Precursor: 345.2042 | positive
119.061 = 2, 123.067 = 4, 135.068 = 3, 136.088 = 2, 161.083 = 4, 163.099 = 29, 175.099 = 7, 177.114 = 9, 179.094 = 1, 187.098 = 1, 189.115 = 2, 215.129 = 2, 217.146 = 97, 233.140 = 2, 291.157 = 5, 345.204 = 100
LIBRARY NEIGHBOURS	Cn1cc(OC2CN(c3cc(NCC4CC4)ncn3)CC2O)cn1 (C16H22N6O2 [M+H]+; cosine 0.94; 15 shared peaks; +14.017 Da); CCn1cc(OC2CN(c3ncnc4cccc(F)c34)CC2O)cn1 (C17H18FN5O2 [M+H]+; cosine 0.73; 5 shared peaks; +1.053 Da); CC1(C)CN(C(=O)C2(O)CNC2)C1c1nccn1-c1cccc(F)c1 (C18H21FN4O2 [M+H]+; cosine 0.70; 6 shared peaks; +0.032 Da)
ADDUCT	[M+H]+
FORMULA	C17H24N6O2
FRAGMENTS	217.146 C12H17N4+, 177.114 C9H13N4+, 163.099 C8H11N4+
GROUPS	alcohol; pyrrolidine; pyrazole; pyrimidine
SMILES	CCn1cc(OC2CN(c3cc(NCC4CC4)ncn3)CC2O)cn1
NAME	(3R,4R)-1-{6-[(cyclopropylmethyl)amino]pyrimidin-4-yl}-4-[(1-ethyl-1H-pyrazol-4-yl)oxy]pyrrolidin-3-ol
INSTRUMENT	Bruker timsTOF Pro 2
COLLISION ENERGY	20/40/60 eV combined
CCS	194.5
